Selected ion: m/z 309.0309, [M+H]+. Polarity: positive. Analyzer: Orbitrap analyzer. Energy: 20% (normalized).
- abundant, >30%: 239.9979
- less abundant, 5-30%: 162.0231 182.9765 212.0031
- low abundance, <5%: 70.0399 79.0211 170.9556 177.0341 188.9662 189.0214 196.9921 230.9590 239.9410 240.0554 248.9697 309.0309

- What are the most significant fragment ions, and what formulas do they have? 239.9979 C11H8Cl2NO+; 212.0031 C10H8Cl2N+; 182.9765 C9H5Cl2+; 162.0231 C10H7Cl+
- Propose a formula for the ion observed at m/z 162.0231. C10H7Cl+
- From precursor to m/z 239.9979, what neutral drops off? C2H3N3
- Predicted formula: C13H10Cl2N4O
- Which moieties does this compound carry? benzene ring; furan; aryl chloride
- Any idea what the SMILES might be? Clc1ccc(Cl)c(-c2ccc(CNn3cnnc3)o2)c1
- So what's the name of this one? N-{[5-(2,5-dichlorophenyl)-2-furyl]methyl}-4H-1,2,4-triazol-4-amine
